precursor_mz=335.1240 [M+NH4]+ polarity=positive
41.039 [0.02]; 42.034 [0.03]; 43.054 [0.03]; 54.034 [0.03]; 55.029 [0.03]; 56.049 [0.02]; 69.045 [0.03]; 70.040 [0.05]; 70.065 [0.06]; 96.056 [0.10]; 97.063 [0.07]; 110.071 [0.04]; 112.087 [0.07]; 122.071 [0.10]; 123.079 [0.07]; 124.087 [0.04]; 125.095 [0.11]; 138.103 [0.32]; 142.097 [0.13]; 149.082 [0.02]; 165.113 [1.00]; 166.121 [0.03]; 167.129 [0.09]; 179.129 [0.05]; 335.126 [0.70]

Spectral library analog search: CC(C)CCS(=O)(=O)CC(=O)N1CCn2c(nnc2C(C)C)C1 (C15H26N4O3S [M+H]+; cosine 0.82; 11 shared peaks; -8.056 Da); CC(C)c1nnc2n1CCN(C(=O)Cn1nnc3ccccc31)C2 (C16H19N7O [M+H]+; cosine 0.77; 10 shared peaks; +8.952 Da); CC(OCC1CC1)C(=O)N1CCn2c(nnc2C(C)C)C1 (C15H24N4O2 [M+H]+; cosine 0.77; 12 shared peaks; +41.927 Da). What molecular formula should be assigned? C17H19NOS2. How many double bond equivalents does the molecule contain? 9. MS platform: Orbitrap ID-X, MSn scans merged into one pseudo-MS2. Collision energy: stepped or merged NCE 20/40/45/60.
